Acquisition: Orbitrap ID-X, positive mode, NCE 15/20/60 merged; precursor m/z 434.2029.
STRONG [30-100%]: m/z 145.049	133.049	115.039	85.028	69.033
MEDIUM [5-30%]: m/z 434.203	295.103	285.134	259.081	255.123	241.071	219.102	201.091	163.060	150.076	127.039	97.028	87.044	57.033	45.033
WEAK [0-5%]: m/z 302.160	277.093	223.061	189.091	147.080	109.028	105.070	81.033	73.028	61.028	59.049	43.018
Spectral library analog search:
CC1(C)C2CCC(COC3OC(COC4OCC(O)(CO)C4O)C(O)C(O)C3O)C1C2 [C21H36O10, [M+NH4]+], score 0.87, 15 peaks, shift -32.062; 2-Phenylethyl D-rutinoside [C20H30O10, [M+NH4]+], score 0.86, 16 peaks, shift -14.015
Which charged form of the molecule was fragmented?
[M+NH4]+
Q: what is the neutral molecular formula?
C19H28O10
Give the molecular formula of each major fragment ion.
133.049 C5H9O4+; 115.039 C5H7O3+; 69.033 C4H5O+
To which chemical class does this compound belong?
Organooxygen compounds / Carbohydrates and carbohydrate conjugates
Functional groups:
alcohol; glycoside; benzene ring
SMILES:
OCC1(O)COC(OCC2OC(OCCc3ccccc3)C(O)C(O)C2O)C1O
Q: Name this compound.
Icariside D1
